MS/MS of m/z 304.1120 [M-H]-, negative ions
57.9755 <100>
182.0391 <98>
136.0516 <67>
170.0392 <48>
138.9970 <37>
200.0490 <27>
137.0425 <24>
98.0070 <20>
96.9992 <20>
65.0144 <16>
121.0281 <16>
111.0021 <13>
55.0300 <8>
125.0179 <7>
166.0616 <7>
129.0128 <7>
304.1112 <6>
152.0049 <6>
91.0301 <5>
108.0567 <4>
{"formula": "C15H19N3O2S", "fragments": "200.0490 C7H10N3O2S-; 182.0391 C7H8N3OS-; 170.0392 C6H8N3OS-; 138.9970 C5H3N2OS-; 137.0425 C8H9S-; 136.0516 C6H6N3O-; 111.0021 C4H3N2S-; 65.0144 C3HN2-", "groups": "amide, alcohol, thioether, benzene ring, imidazole", "smiles": "CNC(=O)Cn1c(CO)cnc1SCc1ccccc1C", "instrument": "Orbitrap ID-X, MSn scans merged into one pseudo-MS2", "collision_energy": "NCE 15/20/30/40/60 merged"}
